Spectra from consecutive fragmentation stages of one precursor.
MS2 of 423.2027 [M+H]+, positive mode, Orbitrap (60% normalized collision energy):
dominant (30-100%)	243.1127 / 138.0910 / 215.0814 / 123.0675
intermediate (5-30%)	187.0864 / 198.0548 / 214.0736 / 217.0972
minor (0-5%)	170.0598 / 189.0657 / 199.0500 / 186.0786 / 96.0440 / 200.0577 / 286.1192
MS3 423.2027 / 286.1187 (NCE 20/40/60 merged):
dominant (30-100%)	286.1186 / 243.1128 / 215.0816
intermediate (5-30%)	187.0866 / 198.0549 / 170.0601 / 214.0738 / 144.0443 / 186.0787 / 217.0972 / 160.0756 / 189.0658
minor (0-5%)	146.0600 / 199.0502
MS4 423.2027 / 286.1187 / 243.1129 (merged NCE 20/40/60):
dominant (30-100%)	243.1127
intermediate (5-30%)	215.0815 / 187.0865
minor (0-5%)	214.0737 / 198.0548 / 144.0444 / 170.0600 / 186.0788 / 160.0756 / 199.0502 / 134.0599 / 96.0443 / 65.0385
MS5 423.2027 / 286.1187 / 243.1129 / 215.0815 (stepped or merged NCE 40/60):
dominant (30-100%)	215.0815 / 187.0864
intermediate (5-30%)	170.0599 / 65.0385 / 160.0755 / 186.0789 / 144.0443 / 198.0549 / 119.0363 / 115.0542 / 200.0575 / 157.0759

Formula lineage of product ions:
C23H27N4O4+, minus C8H11NO gives C15H16N3O3+, minus CHNO gives C14H15N2O2+, minus C2H4 gives C12H11N2O2+
{"formula": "C23H26N4O4", "smiles": "CCOc1ccc(-c2ccc(=O)n(CCNC(=O)Nc3cc(C)ccc3OC)n2)cc1"}
